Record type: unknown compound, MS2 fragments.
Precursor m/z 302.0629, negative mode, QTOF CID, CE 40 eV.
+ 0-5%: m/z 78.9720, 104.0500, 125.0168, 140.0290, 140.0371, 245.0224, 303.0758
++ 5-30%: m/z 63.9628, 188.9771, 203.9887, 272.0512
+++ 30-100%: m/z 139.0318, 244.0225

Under [M-H]-, neutral M equals 302.0629 + 1.0073 = 303.0702 Da.
Of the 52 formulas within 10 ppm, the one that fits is C13H18ClNO3S (+1.9 ppm, RDBE 5).
Breaking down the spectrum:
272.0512 C12H15ClNO2S-, loss of formaldehyde (CH2O)
244.0225 C10H11ClNO2S-, loss of C3H6O
203.9887 C7H7ClNO2S-, loss of C6H10O
188.9771 C7H6ClO2S-, loss of C6H11NO
125.0168 C7H6Cl-, loss of C6H11NO3S
63.9628 O2S-, loss of C13H17ClNO
With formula C13H18ClNO3S, the structure that explains the spectrum is Cc1c(Cl)cccc1S(=O)(=O)NC1(CCO)CCC1.
